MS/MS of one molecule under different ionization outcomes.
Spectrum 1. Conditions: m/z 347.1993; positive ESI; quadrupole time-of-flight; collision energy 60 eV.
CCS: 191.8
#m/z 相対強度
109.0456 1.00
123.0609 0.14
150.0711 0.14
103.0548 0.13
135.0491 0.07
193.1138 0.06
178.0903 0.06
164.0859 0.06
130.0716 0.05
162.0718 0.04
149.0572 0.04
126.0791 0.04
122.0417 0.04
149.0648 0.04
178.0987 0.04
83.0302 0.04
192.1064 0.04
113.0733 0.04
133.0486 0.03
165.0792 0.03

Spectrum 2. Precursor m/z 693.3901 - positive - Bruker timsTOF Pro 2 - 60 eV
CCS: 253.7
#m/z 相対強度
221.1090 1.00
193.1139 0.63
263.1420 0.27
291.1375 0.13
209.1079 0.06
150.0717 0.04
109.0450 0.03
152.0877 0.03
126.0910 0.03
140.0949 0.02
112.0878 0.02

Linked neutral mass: 346.1920 from 347.1993 as [M+H]+; 346.1914 from 693.3901 as [2M+H]+
formula	C17H23FN6O
fragments	from the [M+H]+ precursor, 150.0711 C9H9FN+, 135.0491 C8H6FN+, 123.0609 C8H8F+, 109.0456 C7H6F+, 103.0548 C8H7+
smiles	n1nc(CN2CCN(Cc3cccc(F)c3)C(=O)C2)n(C(C)(C)C)n1
